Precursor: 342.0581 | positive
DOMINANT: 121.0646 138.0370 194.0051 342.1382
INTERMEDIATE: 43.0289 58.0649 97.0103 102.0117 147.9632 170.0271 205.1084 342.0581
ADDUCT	[M+H]+
FORMULA	C13H15N3O4S2
DIAGNOSTIC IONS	121.0646 = methoxybenzyl
GROUPS	amide, sulfone, methoxy, benzene ring
SMILES	CCS(=O)(=O)c1nnc(NC(=O)Cc2ccc(OC)cc2)s1
INSTRUMENT	Orbitrap ID-X
COLLISION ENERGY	merged NCE 20/30/60
